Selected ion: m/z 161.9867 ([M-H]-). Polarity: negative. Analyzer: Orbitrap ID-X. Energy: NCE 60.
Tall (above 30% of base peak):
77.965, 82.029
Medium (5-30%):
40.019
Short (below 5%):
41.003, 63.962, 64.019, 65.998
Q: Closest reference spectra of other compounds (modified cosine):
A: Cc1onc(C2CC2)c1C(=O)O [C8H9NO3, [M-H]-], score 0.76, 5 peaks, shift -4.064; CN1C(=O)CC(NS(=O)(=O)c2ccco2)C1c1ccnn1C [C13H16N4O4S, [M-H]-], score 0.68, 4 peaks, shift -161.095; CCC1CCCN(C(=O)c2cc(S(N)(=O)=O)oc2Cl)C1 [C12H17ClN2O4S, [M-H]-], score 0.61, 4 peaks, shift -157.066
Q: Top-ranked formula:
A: C4H5NO4S
Q: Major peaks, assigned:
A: 82.029 C4H4NO-, 77.965 NO2S-, 65.998 C3NO-, 64.019 C4H2N-, 63.962 O2S-, 41.003 C2HO-, 40.019 C2H2N-
Q: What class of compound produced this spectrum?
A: Organic sulfuric acids and derivatives
Q: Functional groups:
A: lactam, sulfonamide
Q: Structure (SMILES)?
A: CC1=CC(=O)NS(=O)(=O)O1
Q: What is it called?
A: Acesulfame
